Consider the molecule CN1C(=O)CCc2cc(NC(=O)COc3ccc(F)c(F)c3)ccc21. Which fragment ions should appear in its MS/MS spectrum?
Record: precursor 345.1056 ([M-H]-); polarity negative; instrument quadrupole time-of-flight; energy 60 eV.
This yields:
129.015 1000
89.004 236
243.074 82
109.009 71
271.070 65
272.078 60
161.050 54
160.064 41
